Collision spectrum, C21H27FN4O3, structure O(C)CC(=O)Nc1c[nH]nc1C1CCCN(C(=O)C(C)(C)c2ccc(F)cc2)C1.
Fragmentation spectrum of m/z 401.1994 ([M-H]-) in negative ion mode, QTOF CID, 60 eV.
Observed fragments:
mz=95.028 int=2.4 [C6H4F-]; mz=105.047 int=5.1; mz=108.020 int=18.5 [C4H2N3O-]; mz=121.027 int=2.7; mz=131.061 int=6.3 [C8H7N2-]; mz=133.064 int=2.1 [C9H9O-]; mz=163.063 int=6.2; mz=191.094 int=100.0 [C9H11N4O-]; mz=208.108 int=5.3 [C10H14N3O2-]; mz=220.111 int=2.1
